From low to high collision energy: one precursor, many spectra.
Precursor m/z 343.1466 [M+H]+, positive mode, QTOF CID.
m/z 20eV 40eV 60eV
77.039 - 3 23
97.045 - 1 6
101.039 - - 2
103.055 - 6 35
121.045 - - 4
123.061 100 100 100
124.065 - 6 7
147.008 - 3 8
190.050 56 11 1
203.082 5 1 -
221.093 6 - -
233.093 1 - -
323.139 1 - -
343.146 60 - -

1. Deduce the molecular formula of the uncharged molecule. C19H19FN2O3
2. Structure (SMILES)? c1(CN(C)C(=O)c2ccc3c(c2)C(=O)NCCO3)ccc(F)cc1C
3. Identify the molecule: N-[(4-fluoro-2-methylphenyl)methyl]-N-methyl-5-oxo-2,3,4,5-tetrahydro-1,4-benzoxazepine-7-carboxamide
